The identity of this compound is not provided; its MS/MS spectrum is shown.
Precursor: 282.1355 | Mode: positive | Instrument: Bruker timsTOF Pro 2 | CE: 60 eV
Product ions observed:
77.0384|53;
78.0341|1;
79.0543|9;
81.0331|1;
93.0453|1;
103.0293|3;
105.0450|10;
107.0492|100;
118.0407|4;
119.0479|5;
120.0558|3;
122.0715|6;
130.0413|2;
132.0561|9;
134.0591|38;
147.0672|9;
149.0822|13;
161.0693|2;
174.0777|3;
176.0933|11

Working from [M+H]+: M = 282.1355 - 1.0073 = 281.1282 Da.
Entry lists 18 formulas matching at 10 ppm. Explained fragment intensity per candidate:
C15H15N5O +2.0 ppm, 100%
C12H16FN5O2 -2.1 ppm, 100%
C13H20N3O2P -3.9 ppm, 100%
C14H20ClN3O -4.5 ppm, 100%
Parsimony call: C15H15N5O (+2.0 ppm, RDBE 11) beats C12H16FN5O2, which covers the fragments equally but needs more heteroatom kinds.
How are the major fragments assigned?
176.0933 C8H10N5+, loss of C7H6O
174.0777 C8H8N5+, loss of C7H8O
147.0672 C7H7N4+, loss of C8H9NO
134.0591 C8H8NO+, loss of C7H8N4
132.0561 C7H6N3+, loss of C8H10N2O
119.0479 C8H7O+, loss of C7H9N5
107.0492 C7H7O+, loss of C8H9N5; hydroxybenzyl
79.0543 C6H7+, loss of C9H9N5O
77.0384 C6H5+, loss of C9H11N5O; phenyl
The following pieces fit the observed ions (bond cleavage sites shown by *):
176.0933 *N(C)c1ncnc2nc(N)ccc12
174.0777 *N(C)c1ncnc2nc(N)ccc12
147.0672 *c1ncnc2nc(N)ccc12
134.0591 *N(C)Cc1ccc(O)cc1
The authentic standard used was 4-[({7-aminopyrido[2,3-d]pyrimidin-4-yl}(methyl)amino)methyl]phenol, C15H15N5O, SMILES CN(Cc1ccc(O)cc1)c1ncnc2nc(N)ccc12.
